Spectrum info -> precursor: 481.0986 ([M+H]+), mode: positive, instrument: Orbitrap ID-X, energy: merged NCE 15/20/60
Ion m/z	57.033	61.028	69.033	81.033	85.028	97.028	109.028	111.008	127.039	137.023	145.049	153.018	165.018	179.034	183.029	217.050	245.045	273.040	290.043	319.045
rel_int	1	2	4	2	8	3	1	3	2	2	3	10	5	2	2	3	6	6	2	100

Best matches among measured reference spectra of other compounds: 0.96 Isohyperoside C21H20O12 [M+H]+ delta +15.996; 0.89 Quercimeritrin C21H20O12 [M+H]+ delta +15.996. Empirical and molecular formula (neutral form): C21H20O13. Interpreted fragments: 319.045 C15H11O8+; 273.040 C14H9O6+; 165.018 C8H5O4+; 153.018 C7H5O4+; 85.028 C4H5O2+. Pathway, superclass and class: Shikimates and Phenylpropanoids; Flavonoids; Flavonols. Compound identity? myricetin-3-O-hexoside. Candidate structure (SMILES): O=c1c(OC2OC(CO)C(O)C(O)C2O)c(-c2cc(O)c(O)c(O)c2)oc2cc(O)cc(O)c12. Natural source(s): Betula pubescens, Betula pendula and 59 more.
